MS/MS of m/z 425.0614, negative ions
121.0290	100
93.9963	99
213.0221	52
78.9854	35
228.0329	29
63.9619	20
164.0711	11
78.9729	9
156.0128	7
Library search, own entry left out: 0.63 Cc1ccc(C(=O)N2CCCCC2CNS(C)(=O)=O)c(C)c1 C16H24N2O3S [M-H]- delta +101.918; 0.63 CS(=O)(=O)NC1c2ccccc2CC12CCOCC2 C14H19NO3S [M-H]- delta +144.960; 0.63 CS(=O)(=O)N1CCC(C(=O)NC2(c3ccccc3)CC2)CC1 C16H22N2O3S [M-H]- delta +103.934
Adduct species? [M+Cl]-
What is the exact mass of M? 390.0919
Formula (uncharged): C15H22N2O6S2
Which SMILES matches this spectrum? CCOC(=O)c1cccc(S(=O)(=O)N2CCCC(NS(C)(=O)=O)C2)c1
Instrument: Orbitrap ID-X
CE: 60% (normalized)
